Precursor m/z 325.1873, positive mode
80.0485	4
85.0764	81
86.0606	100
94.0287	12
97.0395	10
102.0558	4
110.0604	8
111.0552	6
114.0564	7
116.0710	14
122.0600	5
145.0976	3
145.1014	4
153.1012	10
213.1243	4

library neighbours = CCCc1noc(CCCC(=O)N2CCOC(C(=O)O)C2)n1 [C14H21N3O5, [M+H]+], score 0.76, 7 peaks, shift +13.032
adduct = [M+H]+
neutral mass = 324.1798
candidate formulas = C15H24N4O4 (+0.8 ppm), C14H28O8 (+5.0 ppm), C14H27F2N2O2P (+6.8 ppm), C13H21FN8O (-6.8 ppm); 27 CHNOPSFCl formulas within 10 ppm
formula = C15H24N4O4
fragments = 116.0710 C5H10NO2+, 97.0395 C4H5N2O+, 94.0287 C5H4NO+, 86.0606 C4H8NO+, 85.0764 C4H9N2+
groups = amide; morpholine
smiles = C1C(C(=O)NC)OCCN1C(=O)CCCc1nc(CCC)no1
instrument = Bruker timsTOF Pro 2
collision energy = 60 eV
ccs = 171.6
